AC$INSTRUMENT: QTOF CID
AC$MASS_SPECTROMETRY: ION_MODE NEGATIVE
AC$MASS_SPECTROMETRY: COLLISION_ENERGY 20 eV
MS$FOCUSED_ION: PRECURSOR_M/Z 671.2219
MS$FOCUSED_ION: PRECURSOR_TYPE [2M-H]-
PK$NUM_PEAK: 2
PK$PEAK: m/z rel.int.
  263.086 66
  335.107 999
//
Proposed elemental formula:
C16H20N2O4S
What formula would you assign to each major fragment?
263.086 C13H15N2O2S-
Inferred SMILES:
N#CCc1cccc(S(=O)(=O)N(CCC(=O)O)C2CCCC2)c1
